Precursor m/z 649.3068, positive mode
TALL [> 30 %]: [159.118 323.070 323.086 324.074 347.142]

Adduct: [2M+H]+
Formula: C16H24N2O3S
Smiles: N(C(=O)CNS(=O)(=O)CC)C1CC(C(C)C)c2ccccc21
Instrument: Bruker timsTOF Pro 2
Collision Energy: 40 eV
Ccs: 240.5
